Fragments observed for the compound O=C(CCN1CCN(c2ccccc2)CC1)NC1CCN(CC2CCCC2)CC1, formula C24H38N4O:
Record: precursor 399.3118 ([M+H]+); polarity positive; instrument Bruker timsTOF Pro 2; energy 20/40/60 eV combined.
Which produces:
strong (>30%): 132.0813 175.1237 399.3127
medium (5-30%): 70.0658 104.0498 160.1001 237.1968
weak (<5%): 166.1590
Collision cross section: 211.0
